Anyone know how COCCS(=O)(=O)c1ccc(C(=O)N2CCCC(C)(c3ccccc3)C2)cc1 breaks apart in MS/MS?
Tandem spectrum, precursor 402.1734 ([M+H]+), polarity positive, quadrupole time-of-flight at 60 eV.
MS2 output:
# DOMINANT, 30-100%
121.030 / 105.034 / 91.055 / 77.040
# INTERMEDIATE, 5-30%
227.038 / 135.045 / 129.071 / 117.071 / 115.055 / 105.071 / 104.026 / 93.035
Ion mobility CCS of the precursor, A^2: 199.3
